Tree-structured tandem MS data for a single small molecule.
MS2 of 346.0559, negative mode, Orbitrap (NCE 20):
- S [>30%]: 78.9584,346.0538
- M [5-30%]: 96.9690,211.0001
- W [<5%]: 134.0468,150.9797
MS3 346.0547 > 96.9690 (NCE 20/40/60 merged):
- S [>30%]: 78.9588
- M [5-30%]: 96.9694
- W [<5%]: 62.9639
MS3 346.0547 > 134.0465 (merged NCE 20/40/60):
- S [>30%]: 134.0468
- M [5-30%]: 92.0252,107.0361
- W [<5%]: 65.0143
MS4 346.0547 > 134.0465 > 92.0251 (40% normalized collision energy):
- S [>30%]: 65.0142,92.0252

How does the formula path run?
C10H13N5O7P- -(C10H11N5O3)-> H2O4P-
How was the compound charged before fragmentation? [M-H]-
Identify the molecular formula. C10H14N5O7P
Chemical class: Purine nucleotides / Purine ribonucleotides
Molecular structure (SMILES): Nc1ncnc2c1ncn2C1OC(COP(=O)(O)O)C(O)C1O
Common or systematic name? 5'-adenylic acid
Reported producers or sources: Homo sapiens, Caenorhabditis elegans, Phaseolus vulgaris, Arabidopsis thaliana
